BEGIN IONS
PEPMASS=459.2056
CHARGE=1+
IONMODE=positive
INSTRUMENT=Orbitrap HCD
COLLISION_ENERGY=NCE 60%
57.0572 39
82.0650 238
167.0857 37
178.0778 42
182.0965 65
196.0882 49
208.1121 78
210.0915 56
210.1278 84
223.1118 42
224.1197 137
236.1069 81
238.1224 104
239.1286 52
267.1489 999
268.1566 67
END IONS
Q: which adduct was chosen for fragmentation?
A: [M+H]+
Q: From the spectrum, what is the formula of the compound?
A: C23H30N4O4S
Q: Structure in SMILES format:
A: CCc1ccc(-c2nn(C)c(=O)c3c2CCCC3)cc1S(=O)(=O)N1CCC(C(N)=O)CC1
